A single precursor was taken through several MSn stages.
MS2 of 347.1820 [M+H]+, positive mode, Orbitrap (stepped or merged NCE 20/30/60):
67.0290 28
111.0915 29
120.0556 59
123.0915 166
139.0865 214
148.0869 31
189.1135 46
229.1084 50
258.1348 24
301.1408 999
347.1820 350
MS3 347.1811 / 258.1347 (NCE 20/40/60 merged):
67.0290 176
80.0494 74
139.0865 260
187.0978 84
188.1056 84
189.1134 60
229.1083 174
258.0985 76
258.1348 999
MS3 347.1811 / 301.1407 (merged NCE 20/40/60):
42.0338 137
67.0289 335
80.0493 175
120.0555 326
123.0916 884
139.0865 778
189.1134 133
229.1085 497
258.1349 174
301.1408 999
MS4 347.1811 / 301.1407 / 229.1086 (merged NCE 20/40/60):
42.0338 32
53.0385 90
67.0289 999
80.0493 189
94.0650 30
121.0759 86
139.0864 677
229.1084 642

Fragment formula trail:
C16H23N6O3+, minus C2H6O gives C14H17N6O2+
Neutral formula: C16H22N6O3
Predicted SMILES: CCOCCn1c(-n2nc(C)c(C)c2C)nc2c1c(=O)[nH]c(=O)n2C
